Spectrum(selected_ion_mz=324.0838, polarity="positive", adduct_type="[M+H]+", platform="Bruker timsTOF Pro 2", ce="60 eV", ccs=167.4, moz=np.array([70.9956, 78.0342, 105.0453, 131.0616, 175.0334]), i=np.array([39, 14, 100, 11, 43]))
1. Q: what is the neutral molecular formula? C14H17N3O2S2
2. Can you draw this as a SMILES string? CC1(NCc2csc(-c3ccccn3)n2)CCS(=O)(=O)C1
